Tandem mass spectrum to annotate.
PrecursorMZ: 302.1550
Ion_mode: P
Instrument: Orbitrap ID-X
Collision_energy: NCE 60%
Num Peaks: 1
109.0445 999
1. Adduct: [M+H]+
2. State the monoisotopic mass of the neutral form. 301.1478
3. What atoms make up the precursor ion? C18H21FNO2+
4. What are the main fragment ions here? 109.0445 C7H6F+
5. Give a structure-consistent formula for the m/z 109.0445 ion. C7H6F+
6. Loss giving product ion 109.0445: C11H15NO2
7. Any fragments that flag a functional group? 109.0445 = fluorobenzyl
8. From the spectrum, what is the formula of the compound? C18H20FNO2
9. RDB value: 9
10. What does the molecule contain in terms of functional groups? methoxy, secondary amine, benzene ring, aryl fluoride
11. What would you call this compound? N-{4-[(4-fluorobenzyl)oxy]-3-methoxybenzyl}cyclopropanamine
12. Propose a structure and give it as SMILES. COc1cc(CNC2CC2)ccc1OCc1ccc(F)cc1
